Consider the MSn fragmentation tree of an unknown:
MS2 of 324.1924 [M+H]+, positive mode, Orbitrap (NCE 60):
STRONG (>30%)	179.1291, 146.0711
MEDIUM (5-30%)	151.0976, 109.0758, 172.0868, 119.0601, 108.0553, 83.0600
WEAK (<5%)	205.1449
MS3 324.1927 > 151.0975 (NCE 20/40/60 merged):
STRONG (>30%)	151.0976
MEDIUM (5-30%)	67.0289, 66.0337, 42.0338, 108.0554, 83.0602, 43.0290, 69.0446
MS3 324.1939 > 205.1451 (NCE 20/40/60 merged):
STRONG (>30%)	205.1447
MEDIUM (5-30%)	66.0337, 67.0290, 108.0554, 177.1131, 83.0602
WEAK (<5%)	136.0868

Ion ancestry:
C17H22N7+ -(C10H11N3)-> C7H11N4+
C17H22N7+ -(C6H5N3)-> C11H17N4+
1. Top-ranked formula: C17H21N7
2. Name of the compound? 2-{4-[4-(ethylamino)-6-methylpyrimidin-2-yl]piperazin-1-yl}pyridine-4-carbonitrile
3. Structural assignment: c1c(C#N)ccnc1N1CCN(c2nc(C)cc(NCC)n2)CC1
